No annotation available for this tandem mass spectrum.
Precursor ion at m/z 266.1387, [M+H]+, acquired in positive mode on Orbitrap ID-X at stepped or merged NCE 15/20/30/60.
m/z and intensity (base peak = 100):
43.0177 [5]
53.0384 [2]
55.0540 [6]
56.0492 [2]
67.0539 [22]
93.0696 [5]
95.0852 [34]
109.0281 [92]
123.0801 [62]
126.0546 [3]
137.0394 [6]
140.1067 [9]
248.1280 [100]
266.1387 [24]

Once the [M+H]+ adduct is accounted for, M = 266.1387 - 1.0073 = 265.1314 Da.
8 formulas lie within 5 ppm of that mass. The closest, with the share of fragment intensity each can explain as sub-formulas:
C14H19NO4 +0.1 ppm, 98%
C12H21F2NOS +0.9 ppm, 71%
C7H19N7O2S -2.5 ppm, 51%
C8H20N5O3P +4.0 ppm, 43%
C11H20FNO5 -4.3 ppm, 52%
The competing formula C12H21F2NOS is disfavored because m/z 109.0281, explained by C14H19NO4 as C6H5O2+, is not a subformula ion of it.
Result: C14H19NO4 explains the most MS/MS signal at +0.1 ppm, RDBE 6.
Fragment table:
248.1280 C14H18NO3+, loss of water (H2O)
140.1067 C8H14NO+, loss of C6H6O3
123.0801 C8H11O+, loss of C6H9NO3
109.0281 C6H5O2+, loss of C8H15NO2
95.0852 C7H11+, loss of C7H9NO4
93.0696 C7H9+, loss of C7H11NO4
67.0539 C5H7+, loss of C9H13NO4
55.0540 C4H7+, loss of C10H13NO4
43.0177 C2H3O+, loss of C12H17NO3
Fragment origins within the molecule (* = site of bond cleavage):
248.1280 *C(=O)C1CCCCCC1NC(=O)c1ccoc1C
123.0801 *C(=O)C1CCCCCC1*
109.0281 *C(=O)c1ccoc1C
95.0852 *C1CCCCCC1*
ID: Cc1occc1C(=O)NC1CCCCCC1C(=O)O  FORMULA: C14H19NO4
